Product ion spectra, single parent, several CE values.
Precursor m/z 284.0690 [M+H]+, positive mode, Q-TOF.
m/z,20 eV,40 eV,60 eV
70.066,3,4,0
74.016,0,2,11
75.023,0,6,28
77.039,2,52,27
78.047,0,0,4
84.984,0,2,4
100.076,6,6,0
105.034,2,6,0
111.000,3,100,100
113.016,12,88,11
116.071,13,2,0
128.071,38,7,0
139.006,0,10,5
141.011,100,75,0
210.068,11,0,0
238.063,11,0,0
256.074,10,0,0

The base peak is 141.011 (C7H6ClO+) when the collision energy is low and 111.000 (C6H4Cl+) when it is high.
Label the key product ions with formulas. 256.074 C12H15ClNO3+; 238.063 C12H13ClNO2+; 210.068 C11H13ClNO+; 141.011 C7H6ClO+; 128.071 C6H10NO2+; 116.071 C5H10NO2+; 113.016 C6H6Cl+; 111.000 C6H4Cl+. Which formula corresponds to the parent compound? C13H14ClNO4. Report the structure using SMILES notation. O=C(O)CN(C(=O)COc1ccccc1Cl)C1CC1.
